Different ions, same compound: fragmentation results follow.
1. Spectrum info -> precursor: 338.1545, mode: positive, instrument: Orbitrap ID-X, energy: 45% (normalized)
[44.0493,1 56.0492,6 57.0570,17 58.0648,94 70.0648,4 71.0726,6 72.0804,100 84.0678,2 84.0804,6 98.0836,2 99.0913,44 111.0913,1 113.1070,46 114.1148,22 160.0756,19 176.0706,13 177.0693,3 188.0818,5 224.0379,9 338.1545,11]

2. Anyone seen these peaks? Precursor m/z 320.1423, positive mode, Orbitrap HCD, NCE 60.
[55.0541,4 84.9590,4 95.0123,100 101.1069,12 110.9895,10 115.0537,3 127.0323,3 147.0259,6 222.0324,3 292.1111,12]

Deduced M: 337.1472 from 338.1545 as [M+H]+; 337.1456 from 320.1423 as [M+H-H2O]+.
1. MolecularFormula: C16H23N3O3S
2. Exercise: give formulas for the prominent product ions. from the [M+H]+ precursor, 114.1148 C6H14N2+; 113.1070 C6H13N2+; 99.0913 C5H11N2+; 72.0804 C4H10N+; 58.0648 C3H8N+
3. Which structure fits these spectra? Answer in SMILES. C1CCC(=O)N1c1ccc(S(=O)(=O)N2CCN(CC)CC2)cc1
